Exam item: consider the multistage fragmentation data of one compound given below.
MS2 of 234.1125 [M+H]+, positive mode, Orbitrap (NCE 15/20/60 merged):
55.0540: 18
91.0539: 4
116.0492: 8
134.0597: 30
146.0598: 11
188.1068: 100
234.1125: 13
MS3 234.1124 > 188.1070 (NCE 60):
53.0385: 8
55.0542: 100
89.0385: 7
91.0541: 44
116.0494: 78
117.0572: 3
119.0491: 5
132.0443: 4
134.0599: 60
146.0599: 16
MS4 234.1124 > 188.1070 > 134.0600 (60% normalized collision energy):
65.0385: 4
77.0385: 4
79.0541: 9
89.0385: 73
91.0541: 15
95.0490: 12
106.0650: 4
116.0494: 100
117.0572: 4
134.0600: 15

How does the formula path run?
C13H16NO3+ -(CH2O2)-> C12H14NO+ -(C4H6)-> C8H8NO+
- Which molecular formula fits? C13H15NO3
- npclassifier: Alkaloids; Pseudoalkaloids
- Which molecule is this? (2R)-3-methyl-2-(1-oxo-2,3-dihydro-1H-isoindol-2-yl)butanoic acid
- Translate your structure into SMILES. CC(C)C(C(=O)O)N1Cc2ccccc2C1=O
- Where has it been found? Hericium erinaceus
